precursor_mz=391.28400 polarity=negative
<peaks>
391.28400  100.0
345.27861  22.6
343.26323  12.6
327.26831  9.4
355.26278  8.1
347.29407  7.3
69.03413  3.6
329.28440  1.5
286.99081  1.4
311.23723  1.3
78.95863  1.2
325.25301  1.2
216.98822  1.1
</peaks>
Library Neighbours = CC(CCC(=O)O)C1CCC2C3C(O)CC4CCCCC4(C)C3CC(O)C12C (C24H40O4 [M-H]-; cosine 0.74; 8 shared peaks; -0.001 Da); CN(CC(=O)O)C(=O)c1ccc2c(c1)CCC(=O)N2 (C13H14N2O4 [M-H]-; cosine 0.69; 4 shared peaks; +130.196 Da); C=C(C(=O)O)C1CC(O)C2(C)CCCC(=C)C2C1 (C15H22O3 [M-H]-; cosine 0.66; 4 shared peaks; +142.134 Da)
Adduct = [M-H]-
Candidate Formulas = C18H41N4O3P (-0.9 ppm), C19H41ClN4O2 (-1.3 ppm), C22H42F2OS (-3.0 ppm), C24H40O4 (-3.5 ppm); 9 CHNOPSFCl formulas within 5 ppm
Formula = C24H40O4
Class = Lipids and lipid-like molecules > Steroids and steroid derivatives > Bile acids, alcohols and derivatives
Smiles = CC(CCC(=O)O)C1CCC2C3CCC4CC(O)CCC4(C)C3CC(O)C12C
Name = Deoxycholic acid
Main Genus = Homo
Instrument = Orbitrap ID-X, MSn scans merged into one pseudo-MS2
Collision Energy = stepped or merged NCE 20/40/60
